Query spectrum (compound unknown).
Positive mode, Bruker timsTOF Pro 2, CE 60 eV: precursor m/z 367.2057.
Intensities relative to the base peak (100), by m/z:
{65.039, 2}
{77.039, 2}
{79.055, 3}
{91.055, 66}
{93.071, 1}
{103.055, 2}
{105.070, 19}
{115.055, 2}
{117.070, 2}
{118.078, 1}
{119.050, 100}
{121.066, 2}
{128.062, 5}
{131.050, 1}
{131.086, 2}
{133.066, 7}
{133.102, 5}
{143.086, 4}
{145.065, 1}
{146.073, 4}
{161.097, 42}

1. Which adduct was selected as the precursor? [M+H]+
2. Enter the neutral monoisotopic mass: 366.1977
3. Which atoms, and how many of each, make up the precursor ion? C19H31N2O3S+
4. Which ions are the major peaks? 161.097 C11H13O+, 146.073 C10H10O+, 133.102 C10H13+, 133.066 C9H9O+, 128.062 C10H8+, 119.050 C8H7O+, 105.070 C8H9+, 91.055 C7H7+
5. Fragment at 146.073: C10H10O+
6. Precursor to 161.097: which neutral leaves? C8H18N2O2S
7. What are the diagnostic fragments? 91.055 = benzyl/tropylium, 77.039 = phenyl
8. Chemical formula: C19H30N2O3S
9. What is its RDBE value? 6
10. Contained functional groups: secondary amine; sulfonamide; benzene ring; piperidine
11. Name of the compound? N-[(2,2-dimethyl-2,3-dihydro-1-benzofuran-7-yl)methyl]-1-(propane-1-sulfonyl)piperidin-4-amine
12. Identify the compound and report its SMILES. CCCS(=O)(=O)N1CCC(NCc2cccc3c2OC(C)(C)C3)CC1
